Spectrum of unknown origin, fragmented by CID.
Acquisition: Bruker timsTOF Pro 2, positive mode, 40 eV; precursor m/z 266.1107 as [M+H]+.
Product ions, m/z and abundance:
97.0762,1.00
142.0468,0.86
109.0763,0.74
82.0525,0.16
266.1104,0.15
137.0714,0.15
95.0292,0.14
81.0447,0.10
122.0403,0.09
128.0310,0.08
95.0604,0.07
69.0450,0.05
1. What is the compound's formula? C13H13F2N3O
2. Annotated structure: CCc1nccn1CC(=O)Nc1cc(F)ccc1F
